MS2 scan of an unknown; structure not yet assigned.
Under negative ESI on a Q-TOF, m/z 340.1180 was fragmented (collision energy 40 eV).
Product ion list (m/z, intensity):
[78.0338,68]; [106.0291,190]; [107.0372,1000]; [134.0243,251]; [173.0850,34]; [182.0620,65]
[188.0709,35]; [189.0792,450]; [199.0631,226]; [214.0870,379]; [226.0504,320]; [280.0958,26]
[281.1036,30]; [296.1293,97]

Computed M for [M-H]-: 340.1180 + 1.0073 = 341.1253
10 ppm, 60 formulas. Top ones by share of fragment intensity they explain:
C12H16FN7O4 +1.5 ppm, 100%
C17H21F2NO2S -2.4 ppm, 100%
C19H19NO5 -3.1 ppm, 100%
C15H15N7O3 +4.8 ppm, 97%
C12H19N7O3S -5.1 ppm, 100%
Tied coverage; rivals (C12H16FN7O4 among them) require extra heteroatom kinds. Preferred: C19H19NO5, -3.1 ppm, RDBE 11.
MS2 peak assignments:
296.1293 C18H18NO3-, loss of carbon dioxide (CO2)
226.0504 C13H8NO3-, loss of C6H10O2
214.0870 C13H12NO2-, loss of C6H6O3
188.0709 C11H10NO2-, loss of C8H8O3
182.0620 C12H8NO-, loss of C7H10O4
173.0850 C11H11NO-, loss of C8H7O4
134.0243 C7H4NO2-, loss of C12H14O3
106.0291 C6H4NO-, loss of C13H14O4
78.0338 C5H4N-, loss of C14H14O5
Q: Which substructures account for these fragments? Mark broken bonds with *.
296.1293 *C1(C(=O)Nc2ccc(Oc3ccccc3OC)cc2)CC1C
226.0504 *Oc1ccccc1Oc1ccc(NC(*)=O)cc1
214.0870 *Nc1ccc(Oc2ccccc2OC)cc1
188.0709 *Oc1ccc(NC(=O)C2(*)CC2C)cc1
Identified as c1ccc(Oc2ccc(NC(=O)C3(C(=O)O)CC3C)cc2)c(OC)c1 (molecular formula C19H19NO5).
